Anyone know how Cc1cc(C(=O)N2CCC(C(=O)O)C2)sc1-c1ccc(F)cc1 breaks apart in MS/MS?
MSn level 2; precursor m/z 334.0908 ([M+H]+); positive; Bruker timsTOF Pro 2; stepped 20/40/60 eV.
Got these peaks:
Abundant: [147.0611; 219.0290]
Less abundant: [334.0909]
Low abundance: [127.0549; 146.0533]
